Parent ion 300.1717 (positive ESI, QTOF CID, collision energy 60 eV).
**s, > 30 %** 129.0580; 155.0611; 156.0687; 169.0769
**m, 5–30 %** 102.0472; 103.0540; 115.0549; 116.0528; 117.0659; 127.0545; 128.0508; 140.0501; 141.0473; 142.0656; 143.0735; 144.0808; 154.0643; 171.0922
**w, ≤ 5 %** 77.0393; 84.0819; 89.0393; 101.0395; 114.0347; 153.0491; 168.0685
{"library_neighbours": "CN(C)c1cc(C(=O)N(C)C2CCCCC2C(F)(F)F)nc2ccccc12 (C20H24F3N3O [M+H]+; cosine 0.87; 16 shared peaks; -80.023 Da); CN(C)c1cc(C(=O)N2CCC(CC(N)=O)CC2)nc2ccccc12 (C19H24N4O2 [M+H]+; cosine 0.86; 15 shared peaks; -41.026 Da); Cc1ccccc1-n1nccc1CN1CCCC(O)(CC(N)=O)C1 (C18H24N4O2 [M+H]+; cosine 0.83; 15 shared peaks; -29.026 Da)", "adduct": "[M+H]+", "formula": "C17H21N3O2", "fragments": "171.0922 C11H11N2+, 169.0769 C11H9N2+, 156.0687 C10H8N2+, 155.0611 C10H7N2+, 154.0643 C11H8N+, 142.0656 C10H8N+, 129.0580 C9H7N+, 128.0508 C9H6N+", "diagnostic_ions": "77.0393 = phenyl", "name": "[(2S)-1-[4-(dimethylamino)quinoline-2-carbonyl]pyrrolidin-2-yl]methanol", "smiles": "CN(C)c1cc(C(=O)N2CCCC2CO)nc2ccccc12"}
